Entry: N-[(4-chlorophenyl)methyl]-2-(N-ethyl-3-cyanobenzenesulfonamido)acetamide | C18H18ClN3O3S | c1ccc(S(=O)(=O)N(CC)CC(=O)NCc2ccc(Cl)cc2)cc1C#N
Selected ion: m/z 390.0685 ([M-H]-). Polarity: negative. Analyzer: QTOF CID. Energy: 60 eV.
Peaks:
- large (30-100%): 117.047,102.035 [C7H4N-]
- medium (5-30%): 145.078
- small (0-5%): 209.038,181.011,145.083,141.047,118.030,111.001 [C6H4Cl-],90.038,90.034
